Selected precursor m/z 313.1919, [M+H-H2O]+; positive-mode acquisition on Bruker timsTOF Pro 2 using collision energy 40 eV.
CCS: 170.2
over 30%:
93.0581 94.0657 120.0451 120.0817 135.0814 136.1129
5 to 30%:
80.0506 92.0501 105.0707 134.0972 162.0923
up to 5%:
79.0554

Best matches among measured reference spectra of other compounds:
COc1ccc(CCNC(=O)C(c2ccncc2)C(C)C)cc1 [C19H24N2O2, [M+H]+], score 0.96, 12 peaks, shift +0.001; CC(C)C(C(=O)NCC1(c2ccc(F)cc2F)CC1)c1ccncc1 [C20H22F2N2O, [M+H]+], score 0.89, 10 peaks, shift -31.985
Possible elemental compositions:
C19H26N2O3 (+2.6 ppm), C16H30ClF3O (+4.4 ppm), C24H26O (-9.6 ppm); 26 CHNOPSFCl formulas within 10 ppm
Assigned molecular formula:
C19H26N2O3
Label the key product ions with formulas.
136.1129 C9H14N+, 120.0817 C8H10N+, 120.0451 C7H6NO+, 94.0657 C6H8N+, 93.0581 C6H7N+
Q: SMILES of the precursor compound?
CC(=O)N1CC(O)CC1C(=O)NC1(c2cccc(C)c2)CCCC1
